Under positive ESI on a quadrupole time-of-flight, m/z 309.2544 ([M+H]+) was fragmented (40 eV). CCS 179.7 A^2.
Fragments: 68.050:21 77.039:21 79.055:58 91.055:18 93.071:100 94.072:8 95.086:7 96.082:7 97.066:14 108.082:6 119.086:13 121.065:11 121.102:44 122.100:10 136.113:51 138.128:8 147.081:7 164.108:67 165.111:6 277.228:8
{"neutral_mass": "308.2464", "precursor_ion": "C18H33N2O2+", "fragments": "164.108 C10H14NO+, 93.071 C7H9+, 79.055 C6H7+", "formula": "C18H32N2O2", "rdbe": "4", "groups": "methoxy, urea, piperidine, pyrrolidine", "smiles": "COCC(CC(C)(C)C)NC(=O)N1C2CCC1CC1(CC1)C2"}
